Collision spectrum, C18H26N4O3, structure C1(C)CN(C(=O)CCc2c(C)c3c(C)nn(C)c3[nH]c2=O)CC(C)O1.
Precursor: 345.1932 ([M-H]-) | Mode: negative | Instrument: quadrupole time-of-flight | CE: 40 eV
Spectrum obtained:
{"mz": [345.1928, 230.0940, 228.0780, 215.0700, 202.0990, 200.0465, 188.0831, 174.0678],
 "height": [4, 100, 32, 83, 84, 9, 57, 11],
 "assignment": ["C18H25N4O3-", "C12H12N3O2-", "C12H10N3O2-", "", "C11H12N3O-", "", "C10H10N3O-", "C9H8N3O-"]}
